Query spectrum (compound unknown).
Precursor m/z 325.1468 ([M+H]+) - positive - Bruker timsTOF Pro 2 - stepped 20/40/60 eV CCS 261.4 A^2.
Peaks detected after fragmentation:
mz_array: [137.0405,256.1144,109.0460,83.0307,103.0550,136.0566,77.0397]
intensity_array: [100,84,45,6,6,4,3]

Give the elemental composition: C18H17FN4O
DBE: 12
SMILES: Cc1ccc(C(=O)NC(Cn2cncn2)c2ccccc2)cc1F
Identity: 3-fluoro-4-methyl-N-[1-phenyl-2-(1H-1,2,4-triazol-1-yl)ethyl]benzamide
